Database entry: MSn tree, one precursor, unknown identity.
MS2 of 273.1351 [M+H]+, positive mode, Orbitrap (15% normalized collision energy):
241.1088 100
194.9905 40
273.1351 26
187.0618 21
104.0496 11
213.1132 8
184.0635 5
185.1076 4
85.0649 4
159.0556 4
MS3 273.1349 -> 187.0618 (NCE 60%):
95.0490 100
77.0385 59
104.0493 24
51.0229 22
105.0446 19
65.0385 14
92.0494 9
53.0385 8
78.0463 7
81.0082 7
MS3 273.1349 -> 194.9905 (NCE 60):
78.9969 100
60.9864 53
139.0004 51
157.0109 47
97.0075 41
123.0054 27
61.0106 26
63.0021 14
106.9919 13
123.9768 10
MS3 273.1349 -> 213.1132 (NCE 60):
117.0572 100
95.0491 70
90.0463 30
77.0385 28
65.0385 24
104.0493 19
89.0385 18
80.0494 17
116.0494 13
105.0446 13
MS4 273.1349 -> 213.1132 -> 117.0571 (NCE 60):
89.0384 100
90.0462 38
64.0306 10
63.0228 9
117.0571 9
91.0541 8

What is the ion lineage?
C14H17N4O2+ -(C5H10O)-> C9H7N4O+
C14H17N4O2+ -(C2H4O2)-> C12H13N4+
What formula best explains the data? C14H16N4O2. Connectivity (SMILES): COC(C(=O)Nc1cn(-c2ccccc2)nn1)C1CC1.
